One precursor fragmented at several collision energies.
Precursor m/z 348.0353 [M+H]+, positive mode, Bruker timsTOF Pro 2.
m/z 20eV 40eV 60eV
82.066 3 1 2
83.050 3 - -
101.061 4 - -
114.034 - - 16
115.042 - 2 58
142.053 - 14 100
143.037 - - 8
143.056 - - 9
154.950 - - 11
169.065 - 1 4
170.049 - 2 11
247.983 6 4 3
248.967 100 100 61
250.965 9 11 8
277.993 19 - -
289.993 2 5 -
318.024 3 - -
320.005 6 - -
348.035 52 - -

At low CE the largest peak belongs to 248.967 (C10H6BrN2O+); by high CE, 142.053 (C9H6N2+) is largest.
Fragments	277.993 C11H9BrN3O+, 248.967 C10H6BrN2O+, 170.049 C10H6N2O+, 154.950 C6H4Br+, 142.053 C9H6N2+
Formula	C15H14BrN3O2
Name	1-[1-(3-bromophenyl)-1H-pyrazole-3-carbonyl]-6-oxa-1-azaspiro[3.3]heptane
Smiles	O=C(c1ccn(-c2cccc(Br)c2)n1)N1CCC12COC2
